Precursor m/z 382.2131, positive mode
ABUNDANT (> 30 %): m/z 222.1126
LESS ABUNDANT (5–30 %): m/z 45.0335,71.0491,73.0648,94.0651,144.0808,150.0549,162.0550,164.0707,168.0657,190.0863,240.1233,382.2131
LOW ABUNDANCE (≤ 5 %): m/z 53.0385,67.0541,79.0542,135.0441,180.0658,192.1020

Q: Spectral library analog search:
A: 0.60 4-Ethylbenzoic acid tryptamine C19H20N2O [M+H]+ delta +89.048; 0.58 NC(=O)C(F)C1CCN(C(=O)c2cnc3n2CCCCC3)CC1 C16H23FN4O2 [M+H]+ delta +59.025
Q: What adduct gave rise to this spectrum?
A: [M+H]+
Q: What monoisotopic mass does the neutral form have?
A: 381.2052
Q: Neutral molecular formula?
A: C22H27N3O3
Q: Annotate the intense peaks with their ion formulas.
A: 222.1126 C12H16NO3+; 190.0863 C11H12NO2+; 164.0707 C9H10NO2+; 162.0550 C9H8NO2+; 150.0549 C8H8NO2+; 144.0808 C10H10N+; 94.0651 C6H8N+; 45.0335 C2H5O+
Q: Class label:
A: Indoles
Q: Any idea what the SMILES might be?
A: COCCCn1c(C)cc(C)c(C(=O)NCCc2c[nH]c3ccccc23)c1=O
Q: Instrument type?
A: Orbitrap ID-X, MSn scans merged into one pseudo-MS2
Q: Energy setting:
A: stepped or merged NCE 20/30/40/60
